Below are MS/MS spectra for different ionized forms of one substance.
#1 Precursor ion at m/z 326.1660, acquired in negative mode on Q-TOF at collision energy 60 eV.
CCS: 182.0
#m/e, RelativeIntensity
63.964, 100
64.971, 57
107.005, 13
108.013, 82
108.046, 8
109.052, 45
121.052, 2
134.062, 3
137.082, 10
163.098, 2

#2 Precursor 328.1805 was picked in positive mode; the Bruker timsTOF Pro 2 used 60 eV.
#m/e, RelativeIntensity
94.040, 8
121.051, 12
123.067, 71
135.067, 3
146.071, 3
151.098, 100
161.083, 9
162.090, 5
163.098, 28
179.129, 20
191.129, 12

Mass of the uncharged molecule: 327.1733 from 326.1660 as [M-H]-, 327.1732 from 328.1805 as [M+H]+.
Formula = C14H25N5O2S
Fragments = from the [M-H]- precursor, 137.082 C6H9N4-, 109.052 C4H5N4-, 108.013 C2H6NO2S-, 64.971 HO2S-, 63.964 O2S-
Smiles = CCNS(=O)(=O)C1CCN(c2nnc(C3CCC3)n2CC)C1
